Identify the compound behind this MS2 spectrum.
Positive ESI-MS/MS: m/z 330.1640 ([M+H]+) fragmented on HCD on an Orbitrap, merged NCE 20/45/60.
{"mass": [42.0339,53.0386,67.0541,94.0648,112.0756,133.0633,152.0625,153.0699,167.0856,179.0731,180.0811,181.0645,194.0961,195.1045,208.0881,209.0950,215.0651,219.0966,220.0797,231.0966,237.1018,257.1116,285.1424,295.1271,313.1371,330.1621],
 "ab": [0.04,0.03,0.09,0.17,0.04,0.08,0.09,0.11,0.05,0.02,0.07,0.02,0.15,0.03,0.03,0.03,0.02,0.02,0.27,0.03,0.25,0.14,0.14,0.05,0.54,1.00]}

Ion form [M+H]+; neutral M computed as 330.1640 - 1.0073 = 329.1567.
We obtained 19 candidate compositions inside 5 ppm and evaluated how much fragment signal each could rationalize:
C18H23N3OS +1.6 ppm, 98%
C15H24FN3O2S -1.8 ppm, 71%
C8H21F2N9OS +2.9 ppm, 94%
Given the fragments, C18H23N3OS is the most plausible formula (+1.6 ppm; RDBE 9).
MS2 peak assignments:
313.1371 C18H21N2OS+, loss of ammonia (H3N)
295.1271 C18H19N2S+, loss of H5NO
285.1424 C17H21N2S+, loss of formamide (or NH3 + CO) (CH3NO)
257.1116 C15H17N2S+, loss of C3H7NO
220.0797 C12H14NOS+, loss of C6H10N2
94.0648 C6H8N+, loss of C12H16N2OS
67.0541 C5H7+, loss of C13H17N3OS
Final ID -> CCCc1sc(N2CCCC(C(N)=O)C2)nc1-c1ccccc1 | C18H23N3OS
